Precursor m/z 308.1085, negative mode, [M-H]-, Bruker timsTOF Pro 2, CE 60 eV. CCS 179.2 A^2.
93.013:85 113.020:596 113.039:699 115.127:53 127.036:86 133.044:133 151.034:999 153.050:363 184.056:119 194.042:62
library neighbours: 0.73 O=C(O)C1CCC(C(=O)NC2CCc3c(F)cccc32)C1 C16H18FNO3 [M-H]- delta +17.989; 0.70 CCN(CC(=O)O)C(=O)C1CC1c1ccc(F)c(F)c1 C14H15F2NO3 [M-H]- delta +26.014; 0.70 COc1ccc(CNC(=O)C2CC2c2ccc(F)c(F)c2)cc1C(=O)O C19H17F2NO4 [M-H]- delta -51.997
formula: C16H17F2NO3
fragments: 184.056 C12H7FN-; 153.050 C9H7F2-; 151.034 C9H5F2-; 133.044 C9H6F-; 127.036 C7H5F2-; 113.039 C9H5-; 113.020 C6H3F2-; 93.013 C6H2F-
smiles: O=C(O)C1CCCN(C(=O)C2CC2c2ccc(F)c(F)c2)C1
